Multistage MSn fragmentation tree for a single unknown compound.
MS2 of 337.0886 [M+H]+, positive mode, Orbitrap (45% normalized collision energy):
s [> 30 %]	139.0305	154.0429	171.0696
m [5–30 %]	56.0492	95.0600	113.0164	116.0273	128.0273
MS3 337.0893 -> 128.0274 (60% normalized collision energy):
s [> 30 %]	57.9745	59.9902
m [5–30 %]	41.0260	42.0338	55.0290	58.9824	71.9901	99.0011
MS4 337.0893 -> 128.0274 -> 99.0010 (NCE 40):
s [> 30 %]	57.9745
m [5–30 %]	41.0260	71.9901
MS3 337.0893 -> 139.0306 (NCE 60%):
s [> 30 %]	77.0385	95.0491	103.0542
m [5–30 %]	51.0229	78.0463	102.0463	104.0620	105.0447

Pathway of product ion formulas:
C15H18ClN4OS+ -(C11H12ClNO)-> C4H6N3S+ -(CH3N)-> C3H3N2S+
C15H18ClN4OS+ -(C7H10N4OS)-> C8H8Cl+
{"formula": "C15H17ClN4OS", "name": "3-(3-Chlorophenyl)-N-[1-(5-methyl-1,3,4-thiadiazol-2-yl)azetidin-3-yl]propanamide", "smiles": "Cc1nnc(N2CC(NC(=O)CCc3cccc(Cl)c3)C2)s1"}
